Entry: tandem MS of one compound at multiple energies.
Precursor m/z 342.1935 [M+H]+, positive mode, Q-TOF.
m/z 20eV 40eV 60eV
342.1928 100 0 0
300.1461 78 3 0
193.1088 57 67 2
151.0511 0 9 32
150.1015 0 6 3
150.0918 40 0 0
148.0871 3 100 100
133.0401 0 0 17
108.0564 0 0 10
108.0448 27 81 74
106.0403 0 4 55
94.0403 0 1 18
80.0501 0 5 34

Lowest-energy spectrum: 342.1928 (C18H24N5O2+) on top. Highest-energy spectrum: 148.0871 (C8H10N3+) on top.
formula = C18H23N5O2
smiles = CCCOc1ccc(CNC(=O)c2ccnc(N3CCCC3)n2)cn1
